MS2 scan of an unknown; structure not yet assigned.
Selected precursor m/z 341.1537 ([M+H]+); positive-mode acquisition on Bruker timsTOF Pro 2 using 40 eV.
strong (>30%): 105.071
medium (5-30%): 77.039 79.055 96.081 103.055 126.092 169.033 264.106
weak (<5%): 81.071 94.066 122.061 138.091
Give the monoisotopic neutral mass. 340.1457. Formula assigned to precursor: C16H25N2O4S+. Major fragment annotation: 264.106 C14H18NO2S+, 169.033 C8H9O2S+, 126.092 C7H12NO+, 105.071 C8H9+, 103.055 C8H7+, 96.081 C6H10N+, 79.055 C6H7+, 77.039 C6H5+. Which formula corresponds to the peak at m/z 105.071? C8H9+. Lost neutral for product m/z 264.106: C2H7NO2. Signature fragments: 77.039 = phenyl. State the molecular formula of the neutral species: C16H24N2O4S. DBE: 6. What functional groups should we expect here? amide; alcohol; sulfonamide; benzene ring; piperidine. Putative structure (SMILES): CCc1ccccc1S(=O)(=O)N1CCCC(O)(CC(=O)NC)C1.
